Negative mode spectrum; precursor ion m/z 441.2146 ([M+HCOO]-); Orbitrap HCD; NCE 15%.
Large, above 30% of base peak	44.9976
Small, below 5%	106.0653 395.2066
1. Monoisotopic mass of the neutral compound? 396.2161
2. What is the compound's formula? C22H28N4O3
3. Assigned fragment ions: 44.9976 CHO2-
4. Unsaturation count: 11
5. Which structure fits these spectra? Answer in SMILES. Cc1ccc(NC(=O)NCC(c2ccc3c(c2)OCO3)N2CCN(C)CC2)cc1
